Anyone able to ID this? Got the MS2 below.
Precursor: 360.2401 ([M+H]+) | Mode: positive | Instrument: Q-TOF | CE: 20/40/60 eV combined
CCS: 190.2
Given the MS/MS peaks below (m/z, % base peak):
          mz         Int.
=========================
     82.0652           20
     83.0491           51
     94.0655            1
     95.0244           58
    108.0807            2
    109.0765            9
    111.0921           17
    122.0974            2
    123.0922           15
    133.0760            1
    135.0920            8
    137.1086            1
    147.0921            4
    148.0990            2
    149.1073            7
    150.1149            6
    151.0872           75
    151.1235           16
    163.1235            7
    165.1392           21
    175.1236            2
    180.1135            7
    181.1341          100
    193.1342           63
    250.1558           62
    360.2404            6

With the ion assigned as [M+H]+, the free molecule has mass 360.2401 - 1.0073 = 359.2328.
20 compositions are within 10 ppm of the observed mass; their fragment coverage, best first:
C19H29N5O2 +1.9 ppm, 96%
C16H30FN5O3 -1.2 ppm, 86%
C17H34N3O3P -2.7 ppm, 85%
We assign C19H29N5O2, which fits the MS/MS peaks best (+1.9 ppm; RDBE = 8).
Working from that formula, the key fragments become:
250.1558 C13H20N3O2+, loss of C6H10N2
193.1342 C11H17N2O+, loss of C8H13N3O
181.1341 C10H17N2O+, loss of C9H13N3O
165.1392 C10H17N2+, loss of C9H13N3O2
151.0872 C8H11N2O+, loss of C11H19N3O
95.0244 C4H3N2O+, loss of C15H27N3O
83.0491 C5H7O+, loss of C14H23N5O
Candidate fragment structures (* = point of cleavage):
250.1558 *C1OCCC1CNC(=O)c1cnn(CC(C)C)c1
193.1342 *CC1CCOC1c1c(C)nn(C)c1C
181.1341 *C1CCOC1c1c(C)nn(C)c1C
151.0872 *C(=O)c1cnn(CC(C)C)c1
The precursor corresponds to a C19H29N5O2 species with structure Cc1nn(C)c(C)c1C1OCCC1CNC(=O)c1cnn(CC(C)C)c1.
